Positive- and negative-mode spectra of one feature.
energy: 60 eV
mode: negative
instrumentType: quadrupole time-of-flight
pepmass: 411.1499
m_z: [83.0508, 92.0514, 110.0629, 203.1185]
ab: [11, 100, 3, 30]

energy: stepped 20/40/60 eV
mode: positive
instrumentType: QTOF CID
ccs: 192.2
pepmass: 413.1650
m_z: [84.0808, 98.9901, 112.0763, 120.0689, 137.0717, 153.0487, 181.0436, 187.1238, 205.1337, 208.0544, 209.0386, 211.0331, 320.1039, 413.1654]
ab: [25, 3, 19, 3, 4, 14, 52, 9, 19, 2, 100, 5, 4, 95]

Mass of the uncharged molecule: 412.1572 from 411.1499 as [M-H]-; 412.1577 from 413.1650 as [M+H]+.
{"formula": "C21H24N4O3S", "fragments": "from the [M-H]- precursor, 203.1185 C12H15N2O-; 92.0514 C6H6N-; 83.0508 C5H7O-", "smiles": "O=C(Nc1ccccc1)C1CCCN(C(=O)Cc2csc(N3CCCC3=O)n2)C1"}
